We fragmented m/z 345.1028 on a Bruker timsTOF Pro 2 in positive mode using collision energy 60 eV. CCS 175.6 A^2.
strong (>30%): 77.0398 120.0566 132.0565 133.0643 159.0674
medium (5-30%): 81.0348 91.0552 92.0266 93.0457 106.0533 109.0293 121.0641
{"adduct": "[M+H]+", "formula": "C16H16N4O3S", "smiles": "c1cc(S(=O)(=O)Nc2cccnc2-n2cccn2)ccc1OCC", "name": "4-ethoxy-N-[2-(1H-pyrazol-1-yl)pyridin-3-yl]benzene-1-sulfonamide"}
